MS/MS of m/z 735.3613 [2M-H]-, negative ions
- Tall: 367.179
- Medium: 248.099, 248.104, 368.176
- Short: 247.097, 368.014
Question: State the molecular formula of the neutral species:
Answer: C20H24N4O3
Question: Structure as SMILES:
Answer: O=C(Nc1cc(C2CCOCC2)[nH]n1)C1CC(=O)N(Cc2ccccc2)C1
Question: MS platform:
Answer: Bruker timsTOF Pro 2
Question: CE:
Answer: 60 eV
Question: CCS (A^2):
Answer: 280.9
